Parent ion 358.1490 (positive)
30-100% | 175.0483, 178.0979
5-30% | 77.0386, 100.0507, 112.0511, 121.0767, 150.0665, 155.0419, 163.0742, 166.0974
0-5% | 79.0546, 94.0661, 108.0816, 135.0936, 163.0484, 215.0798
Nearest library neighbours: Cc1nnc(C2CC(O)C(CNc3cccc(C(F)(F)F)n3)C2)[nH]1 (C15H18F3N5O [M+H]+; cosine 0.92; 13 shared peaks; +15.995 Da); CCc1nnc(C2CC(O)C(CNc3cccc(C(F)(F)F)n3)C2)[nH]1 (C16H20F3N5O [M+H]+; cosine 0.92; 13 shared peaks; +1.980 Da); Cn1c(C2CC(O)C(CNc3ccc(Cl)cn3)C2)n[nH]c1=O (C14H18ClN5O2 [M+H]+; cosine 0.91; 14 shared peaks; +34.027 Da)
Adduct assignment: [M+H]+
Candidate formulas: C10H24FN7O2S2 (+0.1 ppm), C15H18F3N5O2 (+1.3 ppm), C10H19ClF3N9 (+3.7 ppm), C21H16FN5 (+7.7 ppm), C10H16F5N9 (-8.8 ppm); 65 CHNOPSFCl formulas within 10 ppm
Which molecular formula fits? C15H18F3N5O2
Top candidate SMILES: Cn1c(C2CC(O)C(CNc3cccc(C(F)(F)F)n3)C2)n[nH]c1=O
Instrument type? Bruker timsTOF Pro 2
Which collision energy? 40 eV
CCS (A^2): 183.9
